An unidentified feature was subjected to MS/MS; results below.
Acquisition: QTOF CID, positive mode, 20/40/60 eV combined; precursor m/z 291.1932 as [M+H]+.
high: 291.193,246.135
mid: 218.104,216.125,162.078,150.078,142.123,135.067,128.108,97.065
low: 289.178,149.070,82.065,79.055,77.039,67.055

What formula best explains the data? C14H22N6O
Annotation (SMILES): c1cc2nnc(C)n2nc1NCC1(N(C)C)CCOCC1
